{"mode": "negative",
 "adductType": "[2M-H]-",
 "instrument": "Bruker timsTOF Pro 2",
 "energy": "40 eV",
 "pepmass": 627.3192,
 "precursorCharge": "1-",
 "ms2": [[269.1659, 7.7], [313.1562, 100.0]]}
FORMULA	C18H22N2O3
FRAGMENTS	313.1562 C18H21N2O3-; 269.1659 C17H21N2O-
SMILES	CC(C)(C)c1ccc2cc(C(=O)N3CCC(C(=O)O)C3)[nH]c2c1
